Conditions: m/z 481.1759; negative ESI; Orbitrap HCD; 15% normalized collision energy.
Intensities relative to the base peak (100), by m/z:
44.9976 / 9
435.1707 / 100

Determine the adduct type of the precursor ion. [M+HCOO]-. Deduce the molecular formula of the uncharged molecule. C20H28N4O5S. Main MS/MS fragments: 435.1707 C20H27N4O5S-. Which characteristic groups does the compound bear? amide; methoxy; sulfonamide; benzene ring; piperidine; imidazole. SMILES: COc1cc(NC(=O)C2CCN(S(=O)(=O)c3cn(C(C)C)cn3)CC2)cc(OC)c1. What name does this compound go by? N-(3,5-DIMETHOXYPHENYL)-1-{[1-(PROPAN-2-YL)-1H-IMIDAZOL-4-YL]SULFONYL}PIPERIDINE-4-CARBOXAMIDE.
